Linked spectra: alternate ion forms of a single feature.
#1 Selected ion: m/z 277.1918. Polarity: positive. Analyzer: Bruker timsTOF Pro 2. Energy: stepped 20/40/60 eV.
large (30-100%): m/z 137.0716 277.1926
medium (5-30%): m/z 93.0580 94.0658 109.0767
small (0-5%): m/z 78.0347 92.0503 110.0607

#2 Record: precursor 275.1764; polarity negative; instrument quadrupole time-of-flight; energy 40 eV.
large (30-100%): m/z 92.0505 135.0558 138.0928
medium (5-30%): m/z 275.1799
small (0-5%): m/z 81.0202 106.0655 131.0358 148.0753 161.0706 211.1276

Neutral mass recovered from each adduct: 276.1845 from 277.1918 as [M+H]+; 276.1837 from 275.1764 as [M-H]-.
Formula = C16H24N2O2
Fragments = from the [M+H]+ precursor, 137.0716 C7H9N2O+; 109.0767 C6H9N2+; 94.0658 C6H8N+; 93.0580 C6H7N+; 78.0347 C5H4N+
Smiles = Cc1cc(C(=O)NC(CCO)C2CCCCC2)ccn1
